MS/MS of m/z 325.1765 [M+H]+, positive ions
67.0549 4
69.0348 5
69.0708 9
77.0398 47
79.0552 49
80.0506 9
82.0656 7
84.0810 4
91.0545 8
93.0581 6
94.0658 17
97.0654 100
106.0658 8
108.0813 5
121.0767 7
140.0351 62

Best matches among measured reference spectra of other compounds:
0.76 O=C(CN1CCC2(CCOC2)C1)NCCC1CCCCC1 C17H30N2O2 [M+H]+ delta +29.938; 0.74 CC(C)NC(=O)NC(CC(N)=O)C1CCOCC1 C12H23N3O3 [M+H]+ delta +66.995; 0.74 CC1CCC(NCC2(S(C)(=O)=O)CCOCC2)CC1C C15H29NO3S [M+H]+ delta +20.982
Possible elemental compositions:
C16H24N2O5 (+2.2 ppm), C15H25N4O2P (-7.1 ppm), C16H25ClN4O (-7.6 ppm), C13H28N2O5S (-8.2 ppm), C20H24N2S (+9.9 ppm); 33 CHNOPSFCl formulas within 10 ppm
Assigned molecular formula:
C16H24N2O5
Formula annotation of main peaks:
140.0351 C6H6NO3+, 97.0654 C6H9O+, 94.0658 C6H8N+, 79.0552 C6H7+, 77.0398 C6H5+
Report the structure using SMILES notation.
COCc1cc(C(=O)N2CC(C)(C)OC3(CCCOC3)C2)no1
Instrument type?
Bruker timsTOF Pro 2
CE:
60 eV
Collision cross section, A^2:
173.7
